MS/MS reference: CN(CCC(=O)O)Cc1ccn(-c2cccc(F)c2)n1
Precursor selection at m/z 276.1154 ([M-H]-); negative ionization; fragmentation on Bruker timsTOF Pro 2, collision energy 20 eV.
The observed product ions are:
110.0410, int 38
161.0519, int 999
258.1050, int 89
276.1162, int 865
